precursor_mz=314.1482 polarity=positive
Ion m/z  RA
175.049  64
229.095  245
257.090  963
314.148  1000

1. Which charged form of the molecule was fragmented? [M+H]+
2. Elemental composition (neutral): C15H18F3N3O
3. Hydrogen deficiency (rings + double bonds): 7
4. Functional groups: amide, pyridine, piperidine, trifluoromethyl
5. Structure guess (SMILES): O=C(NC1CC1)C1CCN(c2cc(C(F)(F)F)ccn2)CC1
6. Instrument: Bruker timsTOF Pro 2
7. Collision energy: 20 eV
8. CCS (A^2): 169.9
